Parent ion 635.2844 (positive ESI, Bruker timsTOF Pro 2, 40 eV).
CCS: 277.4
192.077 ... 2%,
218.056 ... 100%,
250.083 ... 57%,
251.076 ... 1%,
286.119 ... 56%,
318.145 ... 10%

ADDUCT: [2M+H]+
FORMULA: C16H19N3O4
FRAGMENTS: 286.119 C15H16N3O3+; 250.083 C11H12N3O4+; 218.056 C10H8N3O3+
SMILES: COC(=O)c1n[nH]c2ccc(NC(=O)COC3CCCC3)cc12
NAME: methyl 5-[2-(cyclopentyloxy)acetamido]-1H-indazole-3-carboxylate
